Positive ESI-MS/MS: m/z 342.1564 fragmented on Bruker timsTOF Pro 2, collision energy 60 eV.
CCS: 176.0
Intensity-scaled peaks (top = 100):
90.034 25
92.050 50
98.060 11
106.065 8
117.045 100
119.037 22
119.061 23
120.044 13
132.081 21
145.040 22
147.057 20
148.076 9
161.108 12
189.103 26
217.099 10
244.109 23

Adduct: [M+H]+
Formula: C17H19N5O3
Smiles: Cc1noc(CC2(O)CCCN(C(=O)c3ccc4cncn4c3)C2)n1
